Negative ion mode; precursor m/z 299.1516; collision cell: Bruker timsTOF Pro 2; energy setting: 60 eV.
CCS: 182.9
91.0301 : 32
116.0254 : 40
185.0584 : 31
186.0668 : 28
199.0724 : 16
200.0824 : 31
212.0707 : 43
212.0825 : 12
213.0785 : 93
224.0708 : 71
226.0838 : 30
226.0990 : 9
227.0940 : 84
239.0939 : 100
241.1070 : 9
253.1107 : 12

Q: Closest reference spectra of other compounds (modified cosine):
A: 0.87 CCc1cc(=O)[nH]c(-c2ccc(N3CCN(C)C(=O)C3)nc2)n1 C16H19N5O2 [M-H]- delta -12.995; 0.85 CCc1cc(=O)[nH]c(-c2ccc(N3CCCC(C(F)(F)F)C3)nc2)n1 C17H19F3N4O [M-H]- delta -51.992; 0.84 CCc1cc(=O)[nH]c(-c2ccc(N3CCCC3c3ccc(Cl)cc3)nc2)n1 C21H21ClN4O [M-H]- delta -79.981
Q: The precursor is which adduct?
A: [M-H]-
Q: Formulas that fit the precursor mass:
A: C16H20N4O2 (+0.8 ppm), C10H26Cl2N6 (-2.4 ppm), C11H21ClN8 (+3.7 ppm), C12H26ClFN2O3 (-9.1 ppm); 27 CHNOPSFCl formulas within 10 ppm
Q: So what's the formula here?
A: C16H20N4O2
Q: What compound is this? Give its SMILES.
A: CCc1cc(=O)[nH]c(-c2ccc(N3CCOCC3C)nc2)n1
